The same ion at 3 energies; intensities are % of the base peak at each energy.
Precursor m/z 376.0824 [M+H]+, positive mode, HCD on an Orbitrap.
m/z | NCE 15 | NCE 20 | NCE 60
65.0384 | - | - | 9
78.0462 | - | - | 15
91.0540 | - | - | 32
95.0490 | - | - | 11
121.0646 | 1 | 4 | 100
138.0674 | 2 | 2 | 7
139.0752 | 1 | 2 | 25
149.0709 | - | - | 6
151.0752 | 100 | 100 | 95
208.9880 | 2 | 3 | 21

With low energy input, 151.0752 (C9H11O2+) is the prominent product ion; with high energy input, 121.0646 (C8H9O+) is.
- Can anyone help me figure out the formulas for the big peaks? 208.9880 C7H4F3O2S+; 151.0752 C9H11O2+; 139.0752 C8H11O2+; 121.0646 C8H9O+; 95.0490 C6H7O+; 91.0540 C7H7+; 78.0462 C6H6+
- Formula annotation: C16H16F3NO4S
- Any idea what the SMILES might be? COc1ccc(CN[S+]([O-])c2ccc(OC(F)(F)F)cc2)c(OC)c1
